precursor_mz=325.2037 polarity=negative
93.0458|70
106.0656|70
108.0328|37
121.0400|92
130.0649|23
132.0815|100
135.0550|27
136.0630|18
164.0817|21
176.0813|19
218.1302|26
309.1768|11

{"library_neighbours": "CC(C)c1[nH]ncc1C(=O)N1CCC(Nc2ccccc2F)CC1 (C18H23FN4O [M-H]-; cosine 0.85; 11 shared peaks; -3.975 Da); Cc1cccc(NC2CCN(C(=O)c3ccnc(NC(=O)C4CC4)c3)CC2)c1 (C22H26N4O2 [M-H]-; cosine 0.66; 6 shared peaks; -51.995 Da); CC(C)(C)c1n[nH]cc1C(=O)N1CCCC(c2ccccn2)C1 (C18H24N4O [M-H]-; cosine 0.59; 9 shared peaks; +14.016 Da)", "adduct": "[M-H]-", "neutral_mass": "326.2107", "candidate_formulas": "C19H26N4O (+1.0 ppm), C9H27FN10S (-4.6 ppm), C18H31ClN2O (-4.6 ppm), C13H31ClN4O3 (+7.7 ppm); 22 CHNOPSFCl formulas within 10 ppm", "formula": "C19H26N4O", "fragments": "132.0815 C9H10N-; 121.0400 C6H5N2O-; 108.0328 C5H4N2O-; 106.0656 C7H8N-; 93.0458 C5H5N2-", "smiles": "Cc1cccc(NC2CCN(C(=O)c3cn[nH]c3C(C)C)CC2)c1", "instrument": "Bruker timsTOF Pro 2", "collision_energy": "60 eV", "ccs": "194.8"}
